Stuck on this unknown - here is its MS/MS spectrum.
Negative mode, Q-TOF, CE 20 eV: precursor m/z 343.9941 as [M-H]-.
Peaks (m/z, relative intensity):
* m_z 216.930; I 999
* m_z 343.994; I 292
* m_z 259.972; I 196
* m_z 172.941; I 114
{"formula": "C13H13BrFNO4", "rdbe": "7", "groups": "carboxylic acid; amide; benzene ring; morpholine; aryl fluoride; aryl bromide", "smiles": "O=C(O)CC1CN(C(=O)c2ccc(Br)c(F)c2)CCO1", "name": "2-[4-(4-bromo-3-fluorobenzoyl)morpholin-2-yl]acetic acid"}
